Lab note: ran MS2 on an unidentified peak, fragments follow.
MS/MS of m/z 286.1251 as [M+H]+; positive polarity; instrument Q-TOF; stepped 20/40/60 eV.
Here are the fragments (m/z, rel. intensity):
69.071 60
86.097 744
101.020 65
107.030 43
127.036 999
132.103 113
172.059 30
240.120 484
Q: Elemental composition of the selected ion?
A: C14H18F2NO3+
Q: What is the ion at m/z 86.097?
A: C5H12N+
Q: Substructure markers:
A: 86.097 = leucine/isoleucine immonium
Q: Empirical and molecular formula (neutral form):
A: C14H17F2NO3
Q: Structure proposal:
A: CCC(C)C(NC(=O)Cc1ccc(F)cc1F)C(=O)O
